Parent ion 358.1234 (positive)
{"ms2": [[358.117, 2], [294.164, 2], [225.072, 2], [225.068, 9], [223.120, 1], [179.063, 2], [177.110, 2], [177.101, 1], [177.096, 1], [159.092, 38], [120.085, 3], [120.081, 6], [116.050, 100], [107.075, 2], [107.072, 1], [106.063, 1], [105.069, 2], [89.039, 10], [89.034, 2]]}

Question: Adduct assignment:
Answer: [M+H]+
Question: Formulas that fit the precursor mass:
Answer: C7H20Cl2F3N9 (-2.7 ppm), C18H19N3O3S (+4.0 ppm), C16H21F2N3S2 (+4.6 ppm); 82 CHNOPSFCl formulas within 10 ppm
Question: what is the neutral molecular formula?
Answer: C18H19N3O3S
Question: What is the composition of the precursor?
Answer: C18H20N3O3S+
Question: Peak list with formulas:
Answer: 225.068 C10H13N2O2S+; 159.092 C10H11N2+; 120.081 C8H10N+; 116.050 C8H6N+; 89.039 C7H5+
Question: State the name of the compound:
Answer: 2-[N-methyl(4-cyanophenyl)methanesulfonamido]-N-(2-methylphenyl)acetamide
Question: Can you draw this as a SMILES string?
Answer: Cc1ccccc1NC(=O)CN(C)S(=O)(=O)Cc1ccc(C#N)cc1
Question: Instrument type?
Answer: Bruker timsTOF Pro 2
Question: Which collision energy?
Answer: 20/40/60 eV combined
Question: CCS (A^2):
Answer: 184.6
